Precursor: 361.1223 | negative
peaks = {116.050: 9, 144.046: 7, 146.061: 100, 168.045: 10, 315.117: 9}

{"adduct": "[M+HCOO]-", "neutral_mass": "316.1245", "formula": "C17H20N2O2S", "groups": "amide; pyridine; thiophene", "smiles": "N(C(=O)CCCc1cccs1)C1CCCc2[nH]c(=O)ccc21", "instrument": "Bruker timsTOF Pro 2", "collision_energy": "stepped 20/40/60 eV", "ccs": "261.9"}
